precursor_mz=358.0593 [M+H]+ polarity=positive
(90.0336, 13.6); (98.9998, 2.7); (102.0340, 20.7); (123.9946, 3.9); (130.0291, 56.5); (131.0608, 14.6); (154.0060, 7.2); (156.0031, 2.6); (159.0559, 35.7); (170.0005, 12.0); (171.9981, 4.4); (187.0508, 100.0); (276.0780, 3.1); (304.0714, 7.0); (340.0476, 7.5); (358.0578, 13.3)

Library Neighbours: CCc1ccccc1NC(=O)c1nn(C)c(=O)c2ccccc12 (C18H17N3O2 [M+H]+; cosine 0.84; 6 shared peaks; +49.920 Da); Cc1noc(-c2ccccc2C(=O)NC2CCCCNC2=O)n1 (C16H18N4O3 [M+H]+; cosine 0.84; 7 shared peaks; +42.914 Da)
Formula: C17H12ClN3O4
Precursor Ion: C17H13ClN3O4+
Fragments: 187.0508 C10H7N2O2+, 159.0559 C9H7N2O+, 131.0608 C8H7N2+, 130.0291 C8H4NO+, 90.0336 C6H4N+
Name: 4-chloro-3-(3-methyl-4-oxo-3,4-dihydrophthalazine-1-amido)benzoic acid
Smiles: Cn1nc(C(=O)Nc2cc(C(=O)O)ccc2Cl)c2ccccc2c1=O
Instrument: Bruker timsTOF Pro 2
Collision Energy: 20/40/60 eV combined
Ccs: 185.0
